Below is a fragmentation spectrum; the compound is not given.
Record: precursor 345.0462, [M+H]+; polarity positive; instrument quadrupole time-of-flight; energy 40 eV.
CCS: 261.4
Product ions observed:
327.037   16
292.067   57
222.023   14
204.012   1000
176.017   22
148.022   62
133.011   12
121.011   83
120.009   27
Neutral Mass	344.0386
Fragments	292.067 C17H12N2OS+, 204.012 C10H6NO2S+, 148.022 C8H6NS+
Formula	C17H13ClN2O2S
Smiles	Cc1cc(Cl)ccc1NC(=O)c1ccc(-c2cccs2)[nH]c1=O
